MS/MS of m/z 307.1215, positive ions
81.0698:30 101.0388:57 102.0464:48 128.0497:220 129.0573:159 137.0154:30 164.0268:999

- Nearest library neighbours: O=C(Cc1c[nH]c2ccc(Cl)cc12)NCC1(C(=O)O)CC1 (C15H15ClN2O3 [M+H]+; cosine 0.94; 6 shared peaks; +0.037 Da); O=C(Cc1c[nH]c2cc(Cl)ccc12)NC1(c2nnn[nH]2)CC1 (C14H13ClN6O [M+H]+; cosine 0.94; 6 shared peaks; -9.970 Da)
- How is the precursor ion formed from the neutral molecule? [M+H]+
- Monoisotopic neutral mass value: 306.1135
- State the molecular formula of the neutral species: C16H19ClN2O2
- Detected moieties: amide; alcohol; benzene ring; indole; aryl chloride
- What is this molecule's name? 2-(5-chloro-1H-indol-3-yl)-N-[1-(hydroxymethyl)cyclopentyl]acetamide
- Propose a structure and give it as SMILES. O=C(Cc1c[nH]c2ccc(Cl)cc12)NC1(CO)CCCC1
- Instrument: Bruker timsTOF Pro 2
- Energy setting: 60 eV
- Collision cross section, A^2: 169.0
